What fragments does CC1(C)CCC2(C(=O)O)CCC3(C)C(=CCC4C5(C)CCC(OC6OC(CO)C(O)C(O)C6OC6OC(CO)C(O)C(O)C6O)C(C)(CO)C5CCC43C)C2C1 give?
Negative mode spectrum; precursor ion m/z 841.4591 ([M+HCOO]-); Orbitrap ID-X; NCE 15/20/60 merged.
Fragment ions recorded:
m/z & intensity & Ion \\
59.0135 & 0.74 & C2H3O2- \\
71.0135 & 1.00 & C3H3O2- \\
73.0291 & 0.31 & C3H5O2- \\
83.0135 & 0.24 & C4H3O2- \\
85.0292 & 0.55 & C4H5O2- \\
89.0242 & 0.25 & C3H5O3- \\
101.0242 & 0.62 & C4H5O3- \\
113.0242 & 0.44 & C5H5O3- \\
471.3464 & 0.76 & C30H47O4- \\
795.4499 & 0.34 & C42H67O14- \\
